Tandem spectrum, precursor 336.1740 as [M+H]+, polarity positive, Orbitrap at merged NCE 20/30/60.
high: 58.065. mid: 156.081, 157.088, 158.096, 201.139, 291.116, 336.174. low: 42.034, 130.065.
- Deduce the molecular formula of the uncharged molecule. C17H25N3O2S
- What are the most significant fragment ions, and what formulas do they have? 291.116 C15H19N2O2S+; 201.139 C13H17N2+; 157.088 C11H11N+; 156.081 C11H10N+; 58.065 C3H8N+
- Losses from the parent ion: C2H7N (dimethylamine or ethylamine) to 291.116
- Write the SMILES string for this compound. CN(C)CCc1c[nH]c2ccc(CS(=O)(=O)N3CCCC3)cc12
- What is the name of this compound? Almotriptan
